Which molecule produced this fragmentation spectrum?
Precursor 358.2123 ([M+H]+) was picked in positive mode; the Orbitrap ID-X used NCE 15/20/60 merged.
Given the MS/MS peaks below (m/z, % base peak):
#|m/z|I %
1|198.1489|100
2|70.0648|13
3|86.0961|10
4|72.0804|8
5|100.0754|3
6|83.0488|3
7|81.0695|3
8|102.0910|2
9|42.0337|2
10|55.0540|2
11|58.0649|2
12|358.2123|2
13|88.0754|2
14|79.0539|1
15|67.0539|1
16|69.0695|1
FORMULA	C20H27N3O3
SMILES	Cc1ccccc1-c1noc(C(C)N2CCOCC3(CCOCC3)C2)n1
